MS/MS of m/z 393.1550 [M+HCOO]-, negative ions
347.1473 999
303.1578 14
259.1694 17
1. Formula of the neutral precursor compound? C19H24O6
2. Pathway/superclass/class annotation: Terpenoids / Diterpenoids / Gibberellins
3. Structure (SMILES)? C=C1CC23CC1CCC2C12OC(=O)C(C)(C(O)CC1O)C2C3C(=O)O
4. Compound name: Gibberellin A54
5. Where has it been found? Gibberella fujikuroi, Fusarium fujikuroi
6. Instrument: Orbitrap ID-X
7. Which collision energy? 15% (normalized)
